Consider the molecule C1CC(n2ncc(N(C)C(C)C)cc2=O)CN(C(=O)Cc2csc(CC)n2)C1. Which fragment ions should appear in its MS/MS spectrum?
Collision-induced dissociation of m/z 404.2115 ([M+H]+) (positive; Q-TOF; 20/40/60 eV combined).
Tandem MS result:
strong (>30%): 84.081 [C5H10N+] 168.114 [C8H14N3O+] 251.187 [C13H23N4O+] 404.212 [C20H30N5O2S+]
medium (5-30%): 126.038 [C6H8NS+] 126.067 [C5H8N3O+] 154.033 [C7H8NOS+] 237.106 [C12H17N2OS+]
weak (<5%): 70.995
Collision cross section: 199.1
